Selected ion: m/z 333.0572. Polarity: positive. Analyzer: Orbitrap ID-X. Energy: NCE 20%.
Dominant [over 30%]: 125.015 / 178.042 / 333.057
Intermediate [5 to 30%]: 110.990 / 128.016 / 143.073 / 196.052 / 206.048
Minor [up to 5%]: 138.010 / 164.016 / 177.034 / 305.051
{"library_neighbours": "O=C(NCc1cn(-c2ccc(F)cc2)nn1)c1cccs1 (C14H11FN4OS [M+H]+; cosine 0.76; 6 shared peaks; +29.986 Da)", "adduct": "[M+H]+", "candidate_formulas": "C15H13ClN4OS (+0.2 ppm), C14H15Cl2FN2O2 (+1.4 ppm), C8H4F4N10O (-1.9 ppm), C13H17O6PS (+4.8 ppm), C18H11F3OS (+5.0 ppm); 50 CHNOPSFCl formulas within 5 ppm", "formula": "C15H13ClN4OS", "groups": "amide; benzene ring; thiophene; aryl chloride", "smiles": "O=C(NCc1cn(Cc2ccccc2Cl)nn1)c1cccs1"}
